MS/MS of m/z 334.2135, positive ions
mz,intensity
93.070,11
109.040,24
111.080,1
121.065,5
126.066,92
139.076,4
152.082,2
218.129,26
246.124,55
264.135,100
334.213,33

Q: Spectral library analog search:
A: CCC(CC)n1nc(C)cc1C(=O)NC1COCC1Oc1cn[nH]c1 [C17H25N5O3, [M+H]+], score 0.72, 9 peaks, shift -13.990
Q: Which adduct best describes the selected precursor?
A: [M+H]+
Q: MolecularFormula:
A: C18H27N3O3
Q: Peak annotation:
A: 264.135 C13H18N3O3+; 246.124 C13H16N3O2+; 126.066 C5H8N3O+
Q: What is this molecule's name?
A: 6-[3-methyl-1-(pentan-3-yl)-1H-pyrazole-5-amido]bicyclo[3.2.0]heptane-3-carboxylic acid
Q: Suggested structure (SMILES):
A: CCC(CC)n1nc(C)cc1C(=O)NC1CC2CC(C(=O)O)CC21
Q: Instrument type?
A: Bruker timsTOF Pro 2
Q: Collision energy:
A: 20 eV
Q: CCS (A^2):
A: 186.7
